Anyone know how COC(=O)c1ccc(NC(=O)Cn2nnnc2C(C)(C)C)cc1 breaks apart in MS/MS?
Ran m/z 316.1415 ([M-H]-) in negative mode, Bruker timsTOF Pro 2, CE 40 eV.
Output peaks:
125.083 ... 100% (C5H9N4-) | 99.081 ... 91% | 97.077 ... 20% | 134.037 ... 19% (C6H4N3O-)
150.056 ... 18% (C8H8NO2-) | 135.032 ... 13% | 135.045 ... 10% (C8H7O2-) | 231.064 ... 10%
Ion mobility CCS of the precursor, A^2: 197.9
